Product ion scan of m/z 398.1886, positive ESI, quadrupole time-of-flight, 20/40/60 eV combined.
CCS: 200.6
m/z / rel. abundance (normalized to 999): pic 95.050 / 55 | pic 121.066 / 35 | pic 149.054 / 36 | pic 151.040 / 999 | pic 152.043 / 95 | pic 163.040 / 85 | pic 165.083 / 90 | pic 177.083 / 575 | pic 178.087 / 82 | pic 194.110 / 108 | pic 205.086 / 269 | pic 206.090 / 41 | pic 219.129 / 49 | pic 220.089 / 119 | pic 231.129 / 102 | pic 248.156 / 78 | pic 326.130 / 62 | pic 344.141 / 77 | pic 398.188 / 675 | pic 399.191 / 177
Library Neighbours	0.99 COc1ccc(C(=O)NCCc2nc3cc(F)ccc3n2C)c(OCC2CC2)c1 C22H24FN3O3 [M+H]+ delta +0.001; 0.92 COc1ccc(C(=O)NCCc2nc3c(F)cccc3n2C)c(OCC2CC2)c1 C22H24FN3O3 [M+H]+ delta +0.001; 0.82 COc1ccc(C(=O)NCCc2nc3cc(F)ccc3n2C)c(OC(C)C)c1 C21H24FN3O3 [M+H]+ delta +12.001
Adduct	[M+H]+
Candidate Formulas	C15H24FN9OS (+1.2 ppm), C22H24FN3O3 (+2.9 ppm), C18H27N3O7 (-9.0 ppm); 82 CHNOPSFCl formulas within 10 ppm
Formula	C22H24FN3O3
Precursor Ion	C22H25FN3O3+
Smiles	COc1ccc(C(=O)NCCc2nc3ccc(F)cc3n2C)c(OCC2CC2)c1
